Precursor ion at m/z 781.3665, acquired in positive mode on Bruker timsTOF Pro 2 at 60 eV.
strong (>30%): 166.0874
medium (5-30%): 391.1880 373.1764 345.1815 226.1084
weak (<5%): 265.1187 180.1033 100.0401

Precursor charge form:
[2M+H]+
What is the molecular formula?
C20H26N2O6
RDB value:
9
Structure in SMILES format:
C1CC(C(=O)O)CCC1NC(=O)C1CC(=O)N(c2ccc(OC)c(OC)c2)C1
